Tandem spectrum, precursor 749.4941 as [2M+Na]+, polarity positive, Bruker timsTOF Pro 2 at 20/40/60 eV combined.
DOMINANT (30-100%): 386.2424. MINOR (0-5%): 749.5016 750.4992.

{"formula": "C20H33N3O3", "precursor_ion": "C40H66N6NaO6+", "fragments": "386.2424 C20H33N3NaO3+"}
